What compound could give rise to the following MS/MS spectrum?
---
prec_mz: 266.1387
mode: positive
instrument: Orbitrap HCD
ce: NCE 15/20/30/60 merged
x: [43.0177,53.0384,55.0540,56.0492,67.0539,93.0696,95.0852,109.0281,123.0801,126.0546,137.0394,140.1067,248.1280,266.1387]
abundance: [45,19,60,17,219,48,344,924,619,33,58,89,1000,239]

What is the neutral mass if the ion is [M+H]+? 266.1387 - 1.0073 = 265.1314 Da.
How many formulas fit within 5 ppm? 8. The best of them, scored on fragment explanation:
C14H19NO4 +0.1 ppm, 98%
C12H21F2NOS +0.9 ppm, 71%
C7H19N7O2S -2.5 ppm, 51%
C8H20N5O3P +4.0 ppm, 43%
C11H20FNO5 -4.3 ppm, 52%
Only C14H19NO4 explains m/z 109.0281, assigning it to C6H5O2+; C12H21F2NOS does not.
Most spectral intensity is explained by C14H19NO4; it sits at +0.1 ppm with RDBE 6.
Annotated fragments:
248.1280 C14H18NO3+, loss of water (H2O)
123.0801 C8H11O+, loss of C6H9NO3
109.0281 C6H5O2+, loss of C8H15NO2
95.0852 C7H11+, loss of C7H9NO4
67.0539 C5H7+, loss of C9H13NO4
Match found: C14H19NO4 / Cc1occc1C(=O)NC1CCCCCC1C(=O)O
